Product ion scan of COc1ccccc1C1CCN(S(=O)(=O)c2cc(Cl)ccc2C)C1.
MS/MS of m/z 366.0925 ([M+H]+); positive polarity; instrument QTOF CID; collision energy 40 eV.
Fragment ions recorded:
strong (>30%): 125.016 161.097
medium (5-30%): 91.054 105.070 107.049 119.050 121.065 129.070 146.073 153.021 188.978
weak (<5%): 131.050 131.086 133.065
